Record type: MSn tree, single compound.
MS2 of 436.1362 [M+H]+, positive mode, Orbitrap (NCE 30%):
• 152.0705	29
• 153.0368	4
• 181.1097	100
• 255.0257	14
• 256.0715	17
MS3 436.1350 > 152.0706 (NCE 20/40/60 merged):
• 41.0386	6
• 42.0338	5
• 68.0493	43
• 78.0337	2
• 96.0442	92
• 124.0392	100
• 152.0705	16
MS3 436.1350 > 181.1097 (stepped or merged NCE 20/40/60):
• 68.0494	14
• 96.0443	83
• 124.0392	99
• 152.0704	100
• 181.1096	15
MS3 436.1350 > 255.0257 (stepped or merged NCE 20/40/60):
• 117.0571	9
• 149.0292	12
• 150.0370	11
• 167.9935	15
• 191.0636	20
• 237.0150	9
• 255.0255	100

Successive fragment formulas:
C20H26N3O4S2+ -(C12H16N2O2S2)-> C8H10NO2+
C20H26N3O4S2+ -(C10H11N2O2S2)-> C10H15NO2+
C20H26N3O4S2+ -(C10H15NO2)-> C10H11N2O2S2+
FORMULA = C20H25N3O4S2
SMILES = CCOc1ccc(OCC)c(NS(=O)(=O)c2c(C)sc(C)c2-c2cc(C)[nH]n2)c1
